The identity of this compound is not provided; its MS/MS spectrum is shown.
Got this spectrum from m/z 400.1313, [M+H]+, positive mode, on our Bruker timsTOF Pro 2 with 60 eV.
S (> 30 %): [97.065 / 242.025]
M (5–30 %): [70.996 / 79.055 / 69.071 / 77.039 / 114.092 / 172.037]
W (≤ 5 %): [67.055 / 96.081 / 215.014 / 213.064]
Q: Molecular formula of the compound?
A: C18H20F3N3O2S
Q: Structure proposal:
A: NC(C(=O)NCc1csc(-c2ccc(C(F)(F)F)cc2)n1)C1CCCCO1
